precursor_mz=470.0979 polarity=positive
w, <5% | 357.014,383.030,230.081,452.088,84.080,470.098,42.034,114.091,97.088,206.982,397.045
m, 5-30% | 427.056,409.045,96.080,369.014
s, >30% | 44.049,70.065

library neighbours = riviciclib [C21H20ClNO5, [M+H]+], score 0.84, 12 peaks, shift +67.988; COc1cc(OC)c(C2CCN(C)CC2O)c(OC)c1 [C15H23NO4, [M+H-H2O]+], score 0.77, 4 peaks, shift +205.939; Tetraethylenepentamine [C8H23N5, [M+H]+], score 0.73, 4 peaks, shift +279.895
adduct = [M+H]+
candidate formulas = C22H19ClF3NO5 (+0.5 ppm), C12H20ClF4N7O4S (-3.4 ppm), C14H18ClF2N7O7 (-3.9 ppm), C17H22ClF2N3O6S (+4.3 ppm), C21H11N9O5 (+4.9 ppm); 184 CHNOPSFCl formulas within 5 ppm
formula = C22H19ClF3NO5
rdbe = 12
groups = phenol; alcohol; tertiary amine; benzene ring; pyrrolidine; trifluoromethyl; aryl chloride
smiles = CN1CCC(c2c(O)cc(O)c3c(=O)cc(-c4ccc(C(F)(F)F)cc4Cl)oc23)C1CO
name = Voruciclib
instrument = Orbitrap ID-X
collision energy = 45% (normalized)
